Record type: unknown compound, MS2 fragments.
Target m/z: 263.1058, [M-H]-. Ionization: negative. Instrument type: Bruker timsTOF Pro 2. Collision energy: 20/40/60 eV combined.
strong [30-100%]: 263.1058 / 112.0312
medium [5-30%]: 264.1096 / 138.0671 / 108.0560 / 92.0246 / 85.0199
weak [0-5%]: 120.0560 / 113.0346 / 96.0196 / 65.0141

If [M-H]- is correct, the neutral compound is 263.1058 + 1.0073 = 264.1131 Da.
We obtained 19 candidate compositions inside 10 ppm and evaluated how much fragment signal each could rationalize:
C11H13FN6O -1.6 ppm, 93%
C10H20N2O4S -4.9 ppm, 87%
C8H14F2N6O2 -5.9 ppm, 93%
C9H18FN4O2P -7.8 ppm, 93%
C13H16N2O4 +7.8 ppm, 87%
Equally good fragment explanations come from C11H13FN6O and C8H14F2N6O2. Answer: C11H13FN6O, with -1.6 ppm error and RDBE 8.
Diagnostic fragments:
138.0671 C6H8N3O-, loss of C5H4FN3
112.0312 C4H3FN3-, loss of C7H9N3O
108.0560 C5H6N3-, loss of C6H6FN3O
92.0246 C4H2N3-, loss of C7H10FN3O
65.0141 C3HN2-, loss of C8H11FN4O
Annotation: c1n[nH]c(C2OCCC2CNc2ncc(F)cn2)n1, C11H13FN6O
